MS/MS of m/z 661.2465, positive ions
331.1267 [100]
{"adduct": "[2M+H]+", "neutral_mass": "330.1191", "formula": "C15H17F3N2O3", "precursor_ion": "C30H35F6N4O6+", "instrument": "Bruker timsTOF Pro 2", "collision_energy": "20 eV", "ccs": "245.2"}
